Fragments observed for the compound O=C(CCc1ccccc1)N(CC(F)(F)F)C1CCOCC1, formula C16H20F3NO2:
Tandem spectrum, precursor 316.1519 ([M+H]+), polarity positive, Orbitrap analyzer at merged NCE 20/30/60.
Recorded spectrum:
strong (>30%): 105.069 184.094
medium (5-30%): 43.018 57.070 67.054 85.064 91.054 133.065 316.151
weak (<5%): 55.054 79.054 217.043 232.095
